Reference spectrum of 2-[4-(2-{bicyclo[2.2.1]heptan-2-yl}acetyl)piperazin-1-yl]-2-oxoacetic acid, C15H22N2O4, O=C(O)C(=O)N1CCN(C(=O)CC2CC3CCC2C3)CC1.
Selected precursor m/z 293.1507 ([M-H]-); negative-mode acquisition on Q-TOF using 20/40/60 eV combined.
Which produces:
135.081 12 C9H11O-
152.108 8 C9H14NO-
166.124 30 C10H16NO-
178.123 3 C11H16NO-
195.150 5 C11H19N2O-
219.150 5 C13H19N2O-
221.166 100 C13H21N2O-
265.156 10 C14H21N2O3-
293.151 8 C15H21N2O4-
Collision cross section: 182.3
